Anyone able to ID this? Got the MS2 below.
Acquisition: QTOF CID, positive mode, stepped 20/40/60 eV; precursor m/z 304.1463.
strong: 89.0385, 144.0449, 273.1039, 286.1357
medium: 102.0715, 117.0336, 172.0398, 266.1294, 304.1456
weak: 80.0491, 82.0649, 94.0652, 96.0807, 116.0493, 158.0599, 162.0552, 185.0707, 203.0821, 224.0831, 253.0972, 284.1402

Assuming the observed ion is [M+H]+, M is 304.1463 - 1.0073 = 303.1390 Da.
Candidate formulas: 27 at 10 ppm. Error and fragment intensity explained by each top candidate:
C17H22NO2P +0.7 ppm, 91%
C7H20F2N7O2P +2.0 ppm, 87%
C16H18FN3O2 +2.4 ppm, 96%
The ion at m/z 102.0715 discriminates the candidates: C16H18FN3O2 gives C5H9FN+, while C17H22NO2P offers no subformula.
Formula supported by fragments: C16H18FN3O2, +2.4 ppm, RDBE 9.
Candidate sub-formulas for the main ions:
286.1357 C16H17FN3O+, loss of water (H2O)
273.1039 C15H14FN2O2+, loss of methylamine (CH5N)
172.0398 C10H6NO2+, loss of C6H13FN2
144.0449 C9H6NO+, loss of C7H13FN2O
102.0715 C5H9FN+, loss of C11H10N2O2
82.0649 C5H8N+, loss of C11H11FN2O2
Substructure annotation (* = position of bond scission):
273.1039 *CC1CC(F)CN1C(=O)c1cc2ccccc2c(=O)[nH]1
172.0398 *C(=O)c1cc2ccccc2c(=O)[nH]1
144.0449 *c1cc2ccccc2c(=O)[nH]1
Hence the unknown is CNCC1CC(F)CN1C(=O)c1cc2ccccc2c(=O)[nH]1, corresponding to C16H18FN3O2.
